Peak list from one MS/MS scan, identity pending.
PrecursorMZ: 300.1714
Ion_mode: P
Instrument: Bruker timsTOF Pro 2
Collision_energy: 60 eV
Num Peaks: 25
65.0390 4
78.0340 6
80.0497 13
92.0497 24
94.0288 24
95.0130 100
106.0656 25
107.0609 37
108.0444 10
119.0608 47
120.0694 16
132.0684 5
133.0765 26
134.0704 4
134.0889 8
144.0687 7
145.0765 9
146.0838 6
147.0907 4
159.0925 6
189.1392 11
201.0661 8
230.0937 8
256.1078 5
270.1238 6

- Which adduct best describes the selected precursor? [M+H]+
- Deduce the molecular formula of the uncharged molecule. C17H21N3O2
- Give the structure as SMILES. CC1CCN(c2ccc(CNC(=O)c3ccoc3)cn2)CC1
